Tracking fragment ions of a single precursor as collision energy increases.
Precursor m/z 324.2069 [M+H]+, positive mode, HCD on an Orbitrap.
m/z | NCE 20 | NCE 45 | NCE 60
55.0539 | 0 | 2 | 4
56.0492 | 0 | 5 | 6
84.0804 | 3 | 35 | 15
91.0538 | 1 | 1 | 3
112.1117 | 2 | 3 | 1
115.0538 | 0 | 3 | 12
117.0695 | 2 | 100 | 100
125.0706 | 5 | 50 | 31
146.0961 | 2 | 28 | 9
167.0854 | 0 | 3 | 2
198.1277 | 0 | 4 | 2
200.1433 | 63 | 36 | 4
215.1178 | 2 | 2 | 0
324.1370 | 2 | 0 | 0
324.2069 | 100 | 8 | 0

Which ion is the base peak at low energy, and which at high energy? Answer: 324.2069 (C20H26N3O+) and 117.0695 (C9H9+), respectively.
- What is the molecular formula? C20H25N3O
- Structure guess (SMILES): CCc1cnc(OC2CCN(C3Cc4ccccc4C3)CC2)nc1
